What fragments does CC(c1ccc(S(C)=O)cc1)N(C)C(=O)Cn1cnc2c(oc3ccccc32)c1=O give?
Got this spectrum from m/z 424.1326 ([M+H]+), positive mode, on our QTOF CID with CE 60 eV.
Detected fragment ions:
{77.039, 16%} C6H5+
{91.055, 31%} C7H7+
{93.071, 17%}
{103.055, 19%} C8H7+
{104.062, 18%} C8H8+
{120.057, 13%}
{121.066, 100%}
{144.045, 13%}
{150.051, 13%}
{152.030, 9%}
{167.052, 9%} C9H11OS+
{169.040, 92%} C10H5N2O+
{170.025, 12%} C10H4NO2+
{171.055, 8%} C10H7N2O+
{187.051, 42%} C10H7N2O2+
{199.051, 64%} C11H7N2O2+
Collision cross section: 189.1
